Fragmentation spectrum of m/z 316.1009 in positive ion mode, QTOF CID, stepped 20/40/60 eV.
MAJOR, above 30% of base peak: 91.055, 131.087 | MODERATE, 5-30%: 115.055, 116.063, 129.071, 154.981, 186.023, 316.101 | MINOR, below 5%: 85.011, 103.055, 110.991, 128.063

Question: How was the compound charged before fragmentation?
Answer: [M+H]+
Question: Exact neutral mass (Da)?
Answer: 315.0929
Question: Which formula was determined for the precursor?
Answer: C17H18NO3S+
Question: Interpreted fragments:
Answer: 186.023 C7H8NO3S+; 154.981 C6H3O3S+; 131.087 C10H11+; 116.063 C9H8+; 91.055 C7H7+
Question: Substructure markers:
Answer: 91.055 = benzyl/tropylium
Question: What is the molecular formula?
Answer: C17H17NO3S
Question: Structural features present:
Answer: carboxylic acid; amide; benzene ring; thiophene
Question: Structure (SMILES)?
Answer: O=C(c1ccc(C(=O)O)s1)N(C)C1CCc2ccccc2C1
